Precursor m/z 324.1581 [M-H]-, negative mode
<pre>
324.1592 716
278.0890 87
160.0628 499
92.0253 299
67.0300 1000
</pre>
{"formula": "C16H19N7O", "fragments": "160.0628 C7H6N5-, 92.0253 C4H2N3-, 67.0300 C3H3N2-", "smiles": "OC1CC(Cn2cccn2)CC1Nc1nccc(-n2ccnc2)n1", "instrument": "Orbitrap ID-X, MSn scans merged into one pseudo-MS2", "collision_energy": "NCE 20/30/40/60 merged"}
